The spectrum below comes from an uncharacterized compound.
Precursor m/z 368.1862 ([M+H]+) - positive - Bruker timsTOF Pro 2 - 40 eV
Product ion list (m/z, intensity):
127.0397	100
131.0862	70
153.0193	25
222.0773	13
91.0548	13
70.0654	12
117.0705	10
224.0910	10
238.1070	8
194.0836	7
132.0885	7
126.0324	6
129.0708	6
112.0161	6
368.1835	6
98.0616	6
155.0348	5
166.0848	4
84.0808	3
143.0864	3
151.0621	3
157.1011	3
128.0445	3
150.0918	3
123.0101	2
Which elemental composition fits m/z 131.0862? C10H11+
Chemical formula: C22H25NO4
Which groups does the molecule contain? amide, methoxy, benzene ring, pyrrolidine
Annotated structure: COc1coc(C(=O)N2CCCC2CC2CCCc3ccccc32)cc1=O
